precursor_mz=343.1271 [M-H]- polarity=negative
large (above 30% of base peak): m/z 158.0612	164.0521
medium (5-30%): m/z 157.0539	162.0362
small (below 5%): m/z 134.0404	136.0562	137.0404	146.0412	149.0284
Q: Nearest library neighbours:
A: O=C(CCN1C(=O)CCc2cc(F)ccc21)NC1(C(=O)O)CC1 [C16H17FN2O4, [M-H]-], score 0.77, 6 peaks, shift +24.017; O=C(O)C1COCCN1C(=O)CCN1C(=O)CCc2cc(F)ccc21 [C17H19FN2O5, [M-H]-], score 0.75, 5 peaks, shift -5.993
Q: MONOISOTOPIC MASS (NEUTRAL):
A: 344.1336
Q: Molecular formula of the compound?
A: C19H18F2N2O2
Q: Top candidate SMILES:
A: CC(NC(=O)CCc1ccc(F)cc1F)c1ccc2c(c1)CC(=O)N2
Q: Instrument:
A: Bruker timsTOF Pro 2
Q: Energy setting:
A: 40 eV
Q: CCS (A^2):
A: 184.3
